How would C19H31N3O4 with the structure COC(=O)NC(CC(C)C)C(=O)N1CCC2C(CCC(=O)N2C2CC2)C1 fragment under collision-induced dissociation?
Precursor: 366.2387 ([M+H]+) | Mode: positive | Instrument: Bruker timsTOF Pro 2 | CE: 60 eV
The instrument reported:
|m/z|интенсивность|
|---|---|
|79.054|5|
|80.050|7|
|81.070|11|
|82.065|29|
|88.039|100|
|94.065|8|
|96.081|31|
|98.060|28|
|98.097|9|
|102.055|18|
|110.060|23|
|110.097|14|
|124.112|7|
|138.092|11|
|140.108|82|
|152.107|10|
